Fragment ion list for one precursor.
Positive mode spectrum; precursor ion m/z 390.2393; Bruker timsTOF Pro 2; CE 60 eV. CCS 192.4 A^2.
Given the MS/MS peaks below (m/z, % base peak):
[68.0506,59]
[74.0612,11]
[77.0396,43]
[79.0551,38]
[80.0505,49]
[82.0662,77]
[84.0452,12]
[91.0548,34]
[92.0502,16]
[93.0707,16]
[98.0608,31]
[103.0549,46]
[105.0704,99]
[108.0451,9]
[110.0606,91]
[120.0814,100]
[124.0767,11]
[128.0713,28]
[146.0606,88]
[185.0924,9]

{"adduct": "[M+H]+", "neutral_mass": "389.2315", "precursor_ion": "C21H32N3O4+", "diagnostic_ions": "91.0548 = benzyl/tropylium, 77.0396 = phenyl", "formula": "C21H31N3O4", "rdbe": "8", "smiles": "c1c(CNC(=O)N2CC(O)C(CC(=O)NC)C2)cccc1COC1CCCC1"}
